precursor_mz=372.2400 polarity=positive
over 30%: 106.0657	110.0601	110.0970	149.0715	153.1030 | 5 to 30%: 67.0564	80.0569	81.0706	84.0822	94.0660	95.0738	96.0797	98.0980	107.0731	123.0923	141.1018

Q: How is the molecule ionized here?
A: [M+H]+
Q: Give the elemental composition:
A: C20H29N5O2
Q: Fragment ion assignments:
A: 153.1030 C8H13N2O+; 149.0715 C8H9N2O+; 123.0923 C7H11N2+; 110.0970 C7H12N+; 110.0601 C6H8NO+; 107.0731 C7H9N+; 106.0657 C7H8N+; 94.0660 C6H8N+
Q: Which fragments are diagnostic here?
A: 84.0822 = tetrahydropyridinium (piperidine type)
Q: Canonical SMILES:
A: Cc1cnccc1CNC(=O)NCC1CCN(Cc2nc(C)c(C)o2)CC1
Q: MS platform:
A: Bruker timsTOF Pro 2
Q: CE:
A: 60 eV
Q: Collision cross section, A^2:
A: 184.7
